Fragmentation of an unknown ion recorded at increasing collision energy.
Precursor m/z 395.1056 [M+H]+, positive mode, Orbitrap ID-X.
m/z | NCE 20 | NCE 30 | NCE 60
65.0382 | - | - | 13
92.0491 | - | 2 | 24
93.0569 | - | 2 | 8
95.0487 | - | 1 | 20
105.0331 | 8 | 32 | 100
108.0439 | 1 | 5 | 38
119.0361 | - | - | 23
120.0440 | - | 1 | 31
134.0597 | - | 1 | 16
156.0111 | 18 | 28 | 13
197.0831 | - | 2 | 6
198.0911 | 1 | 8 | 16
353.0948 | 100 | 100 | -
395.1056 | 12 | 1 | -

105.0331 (C7H5O+) becomes the base peak at high energy, while 353.0948 (C19H17N2O3S+) holds that role at low energy.
fragments	353.0948 C19H17N2O3S+; 198.0911 C13H12NO+; 156.0111 C6H6NO2S+; 134.0597 C8H8NO+; 120.0440 C7H6NO+; 119.0361 C7H5NO+; 105.0331 C7H5O+; 92.0491 C6H6N+
formula	C21H18N2O4S
smiles	CC(=O)Nc1ccc(S(=O)(=O)Nc2ccc(C(=O)c3ccccc3)cc2)cc1
